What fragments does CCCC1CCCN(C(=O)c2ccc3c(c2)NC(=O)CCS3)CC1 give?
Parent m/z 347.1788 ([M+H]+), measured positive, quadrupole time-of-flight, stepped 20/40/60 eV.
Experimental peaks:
```text
117.0580(3) "C8H7N+"
122.0067(7) "C6H4NS+"
124.0222(5) "C6H6NS+"
136.0225(5) "C7H6NS+"
150.0012(2) "C7H4NOS+"
150.0379(3) "C8H8NS+"
151.0213(7) "C8H7OS+"
152.0181(7) "C7H6NOS+"
168.1391(2) "C10H18NO+"
178.0327(8) "C9H8NOS+"
206.0278(66) "C10H8NO2S+"
208.0252(4)
293.1680(7) "C16H25N2OS+"
347.1791(100) "C19H27N2O2S+"
```
CCS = 191.7
